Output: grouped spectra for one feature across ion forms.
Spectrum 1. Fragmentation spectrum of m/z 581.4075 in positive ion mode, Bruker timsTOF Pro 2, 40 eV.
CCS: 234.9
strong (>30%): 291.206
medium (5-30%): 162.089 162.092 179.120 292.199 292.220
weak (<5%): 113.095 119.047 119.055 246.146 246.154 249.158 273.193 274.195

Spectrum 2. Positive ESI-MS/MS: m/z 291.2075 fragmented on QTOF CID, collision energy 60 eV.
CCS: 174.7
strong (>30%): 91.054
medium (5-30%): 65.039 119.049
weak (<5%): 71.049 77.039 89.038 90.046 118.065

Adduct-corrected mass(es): 290.2001 from 581.4075 as [2M+H]+; 290.2002 from 291.2075 as [M+H]+.
{"formula": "C17H26N2O2", "fragments": "from the [2M+H]+ precursor, 291.206 C17H27N2O2+; 162.092 C10H12NO+; 113.095 C7H13O+", "smiles": "c1(C(=O)N(C)C)cccc(CNC(CC)C2CCCO2)c1"}
